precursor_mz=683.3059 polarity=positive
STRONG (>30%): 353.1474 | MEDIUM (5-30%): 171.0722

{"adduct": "[2M+Na]+", "formula": "C18H22N2O4", "instrument": "Bruker timsTOF Pro 2", "collision_energy": "60 eV", "ccs": "265.7"}
